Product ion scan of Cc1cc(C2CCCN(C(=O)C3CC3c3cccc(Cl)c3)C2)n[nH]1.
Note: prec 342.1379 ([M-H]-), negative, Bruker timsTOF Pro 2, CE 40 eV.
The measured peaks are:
{"mz_array": [342.1338, 194.0375, 177.0107, 164.1196, 162.1042, 147.0930, 135.0935, 133.0784, 125.0170, 120.0698, 107.0609, 95.0614, 94.0535],
 "intensity_array": [2, 4, 5, 100, 18, 2, 36, 2, 3, 3, 3, 19, 4]}
CCS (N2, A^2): 184.2
